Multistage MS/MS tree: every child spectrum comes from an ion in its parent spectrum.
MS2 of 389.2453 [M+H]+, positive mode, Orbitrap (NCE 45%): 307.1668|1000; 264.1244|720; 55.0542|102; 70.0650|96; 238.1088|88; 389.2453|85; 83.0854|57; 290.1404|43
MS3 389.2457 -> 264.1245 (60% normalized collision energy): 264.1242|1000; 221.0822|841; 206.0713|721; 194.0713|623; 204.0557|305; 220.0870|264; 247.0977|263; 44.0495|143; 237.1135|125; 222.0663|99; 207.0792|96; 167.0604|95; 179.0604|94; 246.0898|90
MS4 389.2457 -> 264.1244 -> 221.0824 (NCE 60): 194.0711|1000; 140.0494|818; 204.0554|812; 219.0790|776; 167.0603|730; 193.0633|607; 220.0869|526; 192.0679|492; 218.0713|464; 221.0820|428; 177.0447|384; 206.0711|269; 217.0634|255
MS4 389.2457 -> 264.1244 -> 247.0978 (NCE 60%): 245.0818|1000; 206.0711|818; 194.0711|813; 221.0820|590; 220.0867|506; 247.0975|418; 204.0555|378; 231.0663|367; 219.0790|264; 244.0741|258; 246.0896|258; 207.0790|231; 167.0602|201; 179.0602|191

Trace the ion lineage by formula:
C23H29N6+ -(C8H15N)-> C15H14N5+ -(C2H5N)-> C13H9N4+
C23H29N6+ -(C8H15N)-> C15H14N5+ -(H3N)-> C15H11N4+
Q: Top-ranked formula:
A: C23H28N6
Q: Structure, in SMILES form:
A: c1cc2c(N3CCNCC3)nc(-c3ccnc(NC4CCCCC4)c3)cc2cn1
